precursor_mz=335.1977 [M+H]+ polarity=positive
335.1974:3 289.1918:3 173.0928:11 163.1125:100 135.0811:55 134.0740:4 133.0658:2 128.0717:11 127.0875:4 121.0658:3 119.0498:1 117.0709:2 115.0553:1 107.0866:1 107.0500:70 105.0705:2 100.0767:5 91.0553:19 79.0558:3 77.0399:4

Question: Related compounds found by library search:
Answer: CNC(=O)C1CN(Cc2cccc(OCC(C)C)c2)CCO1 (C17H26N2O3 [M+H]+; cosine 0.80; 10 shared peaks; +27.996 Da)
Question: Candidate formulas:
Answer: C11H26N8O2S (+1.4 ppm), C18H26N2O4 (+3.5 ppm), C19H27FN2S (+7.6 ppm), C15H27F5O2 (-8.1 ppm); 29 CHNOPSFCl formulas within 10 ppm
Question: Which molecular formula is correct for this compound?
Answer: C18H26N2O4
Question: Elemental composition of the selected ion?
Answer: C18H27N2O4+
Question: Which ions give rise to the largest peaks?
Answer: 163.1125 C11H15O+, 135.0811 C9H11O+, 128.0717 C6H10NO2+, 107.0500 C7H7O+, 91.0553 C7H7+
Question: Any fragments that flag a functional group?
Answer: 91.0553 = benzyl/tropylium; 77.0399 = phenyl
Question: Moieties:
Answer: carboxylic acid; amide; tertiary amine; benzene ring; pyrrolidine
Question: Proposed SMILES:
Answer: CCOc1ccccc1C(CC)NC(=O)CN1CCCC1C(=O)O
Question: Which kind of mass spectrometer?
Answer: Bruker timsTOF Pro 2
Question: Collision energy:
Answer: 20/40/60 eV combined
Question: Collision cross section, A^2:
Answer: 186.3
